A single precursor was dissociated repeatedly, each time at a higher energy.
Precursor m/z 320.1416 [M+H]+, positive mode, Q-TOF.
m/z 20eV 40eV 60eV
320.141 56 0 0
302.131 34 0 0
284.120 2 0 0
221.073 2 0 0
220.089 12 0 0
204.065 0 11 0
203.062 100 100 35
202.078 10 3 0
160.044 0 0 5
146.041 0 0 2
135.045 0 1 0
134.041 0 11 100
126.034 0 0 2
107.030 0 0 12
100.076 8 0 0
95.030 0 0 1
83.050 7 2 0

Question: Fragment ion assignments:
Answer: 302.131 C16H17FN3O2+; 220.089 C11H11FN3O+; 203.062 C11H8FN2O+
Question: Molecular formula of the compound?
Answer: C16H18FN3O3
Question: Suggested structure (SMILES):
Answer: c1cc(F)ccc1-c1cc(C(=O)NC2CCOCC2O)nn1C
